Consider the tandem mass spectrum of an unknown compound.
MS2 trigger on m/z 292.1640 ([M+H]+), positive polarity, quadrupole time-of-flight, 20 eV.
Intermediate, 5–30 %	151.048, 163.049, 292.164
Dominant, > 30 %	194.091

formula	C13H20F3N3O
smiles	C(C(=O)N(C)Cc1nccn1CC(F)(F)F)C(C)(C)C
name	N,3,3-trimethyl-N-{[1-(2,2,2-trifluoroethyl)-1H-imidazol-2-yl]methyl}butanamide
